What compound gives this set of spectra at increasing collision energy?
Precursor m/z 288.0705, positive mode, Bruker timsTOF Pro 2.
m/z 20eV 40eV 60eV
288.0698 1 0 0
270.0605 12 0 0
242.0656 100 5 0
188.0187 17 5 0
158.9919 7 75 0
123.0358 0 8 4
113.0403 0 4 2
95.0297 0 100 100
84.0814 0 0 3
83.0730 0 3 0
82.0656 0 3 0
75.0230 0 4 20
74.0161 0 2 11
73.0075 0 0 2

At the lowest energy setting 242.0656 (C11H13FNO2S+) is the base peak; at the highest, 95.0297 (C6H4F+) is.
Q: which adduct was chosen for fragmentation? [M+H]+
Formula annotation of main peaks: 270.0605 C12H13FNO3S+, 242.0656 C11H13FNO2S+, 188.0187 C7H7FNO2S+, 158.9919 C6H4FO2S+, 95.0297 C6H4F+, 75.0230 C6H3+
MolecularFormula: C12H14FNO4S
Annotation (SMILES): O=C(O)C1CCCN(S(=O)(=O)c2ccc(F)cc2)C1
Proposed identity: 1-(4-fluorobenzenesulfonyl)piperidine-3-carboxylic acid
